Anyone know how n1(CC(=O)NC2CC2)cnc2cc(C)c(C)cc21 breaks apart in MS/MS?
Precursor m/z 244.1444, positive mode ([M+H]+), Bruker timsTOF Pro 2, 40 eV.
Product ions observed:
159.092   999 / 147.092   785 / 187.087   91 / 145.076   74 / 131.061   54 / 146.083   50 / 144.068   38 / 70.065   36 / 186.103   33 / 244.145   32 / 120.081   30
Ion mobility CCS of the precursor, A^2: 159.4
